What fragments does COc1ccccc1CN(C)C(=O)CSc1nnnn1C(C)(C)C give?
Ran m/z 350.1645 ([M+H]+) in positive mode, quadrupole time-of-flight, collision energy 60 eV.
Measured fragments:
91.0546 ... 1.00 <C7H7+>
93.0704 ... 0.06 <C7H9+>
121.0652 ... 0.15 <C8H9O+>
